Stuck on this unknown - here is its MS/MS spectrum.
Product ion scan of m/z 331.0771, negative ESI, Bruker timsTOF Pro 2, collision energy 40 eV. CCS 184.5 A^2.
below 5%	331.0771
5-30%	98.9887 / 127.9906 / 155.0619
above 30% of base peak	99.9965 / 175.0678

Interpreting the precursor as [M-H]- gives M = 331.0771 + 1.0073, i.e. 332.0844 Da.
Of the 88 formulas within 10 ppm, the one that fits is C16H14ClFN4O (+1.1 ppm, RDBE 11).
With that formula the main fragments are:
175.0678 C10H8FN2-, loss of C6H5ClN2O
155.0619 C10H7N2-, loss of C6H6ClFN2O
127.9906 C5H3ClNO-, loss of C11H10FN3
99.9965 C4H3ClN-, loss of C12H10FN3O
98.9887 C4H2ClN-, loss of C12H11FN3O
Structure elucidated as Cc1nccn1-c1ccc(CNC(=O)c2cc(Cl)c[nH]2)cc1F; its formula is C16H14ClFN4O.
